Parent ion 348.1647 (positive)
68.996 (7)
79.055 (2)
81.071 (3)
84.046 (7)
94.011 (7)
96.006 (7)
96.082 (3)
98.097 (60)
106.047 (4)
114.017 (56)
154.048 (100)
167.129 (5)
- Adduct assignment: [M+H]+
- Molecular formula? C14H20F3N5O2
- Annotate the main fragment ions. 154.048 C5H7F3NO+, 114.017 C2H3F3NO+, 98.097 C6H12N+, 96.006 C2HF3N+, 94.011 C2H2F2NO+
- Unsaturation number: 6
- Propose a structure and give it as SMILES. CC(C)(NC(=O)C(F)(F)F)C(=O)N1CCCC(Cn2cncn2)C1
- Instrument: Bruker timsTOF Pro 2
- Collision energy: 60 eV
- CCS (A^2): 171.4
